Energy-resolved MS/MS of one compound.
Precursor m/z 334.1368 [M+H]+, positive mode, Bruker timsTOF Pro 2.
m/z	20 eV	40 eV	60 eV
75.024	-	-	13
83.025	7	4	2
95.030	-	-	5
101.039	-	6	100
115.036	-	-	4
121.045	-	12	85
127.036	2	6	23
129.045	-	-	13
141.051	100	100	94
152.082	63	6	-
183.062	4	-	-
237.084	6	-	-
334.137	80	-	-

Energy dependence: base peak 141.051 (C8H7F2+) at low CE -> 101.039 (C8H5+) at high CE.
Formula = C17H17F2N3O2
Smiles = C(C)(Cc1nc(-c2coc(CCC)n2)no1)c1ccc(F)cc1F
Name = 5-[2-(2,4-difluorophenyl)propyl]-3-(2-propyl-1,3-oxazol-4-yl)-1,2,4-oxadiazole
